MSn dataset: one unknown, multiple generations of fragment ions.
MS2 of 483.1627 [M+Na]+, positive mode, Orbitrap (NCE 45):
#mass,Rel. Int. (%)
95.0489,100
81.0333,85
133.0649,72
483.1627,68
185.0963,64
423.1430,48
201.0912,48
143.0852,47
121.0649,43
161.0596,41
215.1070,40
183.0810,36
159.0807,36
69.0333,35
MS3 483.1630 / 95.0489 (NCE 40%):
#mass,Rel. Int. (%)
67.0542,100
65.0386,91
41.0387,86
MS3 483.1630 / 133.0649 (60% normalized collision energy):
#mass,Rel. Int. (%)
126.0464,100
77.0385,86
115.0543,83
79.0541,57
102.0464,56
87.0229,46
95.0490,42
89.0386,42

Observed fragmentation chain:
C24H28NaO9+, minus C18H21NaO8 gives C6H7O+
C24H28NaO9+, minus C15H19NaO8 gives C9H9O+
1. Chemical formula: C24H28O9
2. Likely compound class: Prenol lipids / Terpene lactones
3. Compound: Teucryeminone
4. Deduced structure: CC(=O)OCC12C(=O)CC(C)C3(CC(c4ccoc4)OC3=O)C1CCC(OC(C)=O)C21CO1
5. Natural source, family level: Lamiaceae
